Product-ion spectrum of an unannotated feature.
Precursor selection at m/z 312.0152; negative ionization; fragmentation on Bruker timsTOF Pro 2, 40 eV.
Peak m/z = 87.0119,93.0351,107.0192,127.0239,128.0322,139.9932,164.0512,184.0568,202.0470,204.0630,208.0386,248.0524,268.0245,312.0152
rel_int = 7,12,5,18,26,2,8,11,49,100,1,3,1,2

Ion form [M-H]-; neutral M computed as 312.0152 + 1.0073 = 313.0225.
72 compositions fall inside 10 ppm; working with C13H9F2NO4S (+1.4 ppm; RDBE 9).
Main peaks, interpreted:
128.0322 C6H4F2N-, loss of C7H4O4S
93.0351 C6H5O-, loss of C7H3F2NO3S
87.0119 C6HN-, loss of C7H7F2O4S
Which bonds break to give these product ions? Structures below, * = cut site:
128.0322 *Nc1ccc(F)c(F)c1
The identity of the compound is O=C(O)c1ccc(S(=O)(=O)Nc2ccc(F)c(F)c2)cc1, formula C13H9F2NO4S.
